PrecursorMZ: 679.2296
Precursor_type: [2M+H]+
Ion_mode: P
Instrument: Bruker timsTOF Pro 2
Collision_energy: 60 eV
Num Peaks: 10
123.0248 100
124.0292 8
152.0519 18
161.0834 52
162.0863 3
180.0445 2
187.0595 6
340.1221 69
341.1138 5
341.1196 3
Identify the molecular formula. C17H14FN5O2. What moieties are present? amide, benzene ring, aryl fluoride. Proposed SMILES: O=C(CNC(=O)c1ccccc1F)Nc1cccc(-n2cnnc2)c1.
